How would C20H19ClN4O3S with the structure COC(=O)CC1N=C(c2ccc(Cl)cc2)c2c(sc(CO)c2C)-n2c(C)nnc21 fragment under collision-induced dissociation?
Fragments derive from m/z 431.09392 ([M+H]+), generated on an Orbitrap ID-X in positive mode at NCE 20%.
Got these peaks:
431.09381 (100)(C20H20ClN4O3S+) 399.06748 (18)(C19H16ClN4O2S+) 358.06468 (12) 357.05631 (3)(C17H14ClN4OS+) 371.07208 (2)(C18H16ClN4OS+).
